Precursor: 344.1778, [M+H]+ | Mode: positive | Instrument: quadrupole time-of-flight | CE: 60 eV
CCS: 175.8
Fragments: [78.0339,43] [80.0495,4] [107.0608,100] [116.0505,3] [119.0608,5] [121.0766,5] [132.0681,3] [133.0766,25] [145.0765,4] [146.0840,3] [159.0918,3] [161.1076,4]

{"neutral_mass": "343.1696", "formula": "C19H22FN3O2", "name": "2-(2-fluorophenoxy)-N-methyl-N-[1-(pyridin-2-yl)piperidin-4-yl]acetamide", "smiles": "CN(C(=O)COc1ccccc1F)C1CCN(c2ccccn2)CC1"}
